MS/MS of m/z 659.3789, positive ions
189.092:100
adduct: [2M+H]+
formula: C17H23N5O2
precursor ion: C34H47N10O4+
fragments: 189.092 C12H13O2+
name: [1-(5-methoxy-3-methyl-1-benzofuran-2-yl)ethyl]({[1-(propan-2-yl)-1H-1,2,3,4-tetrazol-5-yl]methyl})amine
smiles: COc1ccc2oc(C(C)NCc3nnnn3C(C)C)c(C)c2c1
instrument: Bruker timsTOF Pro 2
collision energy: stepped 20/40/60 eV
ccs: 251.9
